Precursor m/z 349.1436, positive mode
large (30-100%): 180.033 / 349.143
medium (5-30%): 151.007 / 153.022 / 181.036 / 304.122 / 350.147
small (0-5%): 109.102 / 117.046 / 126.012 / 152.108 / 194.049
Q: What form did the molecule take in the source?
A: [M+H]+
Q: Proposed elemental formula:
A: C17H21ClN4O2
Q: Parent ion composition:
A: C17H22ClN4O2+
Q: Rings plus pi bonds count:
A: 9
Q: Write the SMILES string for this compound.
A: Cc1c(Cl)cnc(N2CCC(C3CCC(C(N)=O)O3)CC2)c1C#N
Q: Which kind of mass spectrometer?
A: Bruker timsTOF Pro 2
Q: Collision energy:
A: 20/40/60 eV combined
Q: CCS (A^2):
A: 173.8
